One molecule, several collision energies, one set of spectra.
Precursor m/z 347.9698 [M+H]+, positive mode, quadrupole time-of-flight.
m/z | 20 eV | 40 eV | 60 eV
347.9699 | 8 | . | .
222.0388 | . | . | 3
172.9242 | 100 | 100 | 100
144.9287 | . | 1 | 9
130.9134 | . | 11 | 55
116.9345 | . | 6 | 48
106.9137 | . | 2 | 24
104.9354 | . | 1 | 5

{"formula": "C15H10BrNO2S", "smiles": "O=C(Nc1ccccc1-c1cccs1)c1ccoc1Br"}
